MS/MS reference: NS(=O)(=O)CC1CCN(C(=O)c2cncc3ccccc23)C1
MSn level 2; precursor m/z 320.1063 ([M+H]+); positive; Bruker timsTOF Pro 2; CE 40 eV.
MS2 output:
above 30% of base peak: [128.050 / 129.058 / 156.045]
5-30%: [143.074 / 158.061 / 199.087 / 239.119 / 320.107]
Collision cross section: 171.7
